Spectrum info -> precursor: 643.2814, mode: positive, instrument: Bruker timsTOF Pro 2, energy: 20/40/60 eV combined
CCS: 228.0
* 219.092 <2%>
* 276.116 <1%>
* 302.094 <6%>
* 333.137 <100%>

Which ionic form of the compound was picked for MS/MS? [2M+Na]+. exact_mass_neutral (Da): 310.1463. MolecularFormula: C14H22N4O2S. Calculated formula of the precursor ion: C28H44N8NaO4S2+.
